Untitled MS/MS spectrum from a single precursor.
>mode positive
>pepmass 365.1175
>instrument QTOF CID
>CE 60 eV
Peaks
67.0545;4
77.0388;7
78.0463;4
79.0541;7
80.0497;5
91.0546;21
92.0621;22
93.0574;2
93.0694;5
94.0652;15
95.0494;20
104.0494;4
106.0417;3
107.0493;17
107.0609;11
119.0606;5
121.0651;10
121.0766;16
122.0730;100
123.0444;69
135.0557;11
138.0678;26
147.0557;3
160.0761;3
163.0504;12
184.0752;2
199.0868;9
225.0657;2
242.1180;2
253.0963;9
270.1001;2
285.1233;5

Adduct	[M+H]+
Formula	C17H20N2O5S
Groups	amide, methoxy, benzene ring, pyridine
Smiles	COc1cc(C)ccc1Oc1ccc(NC(=O)C(C)S(C)(=O)=O)cn1
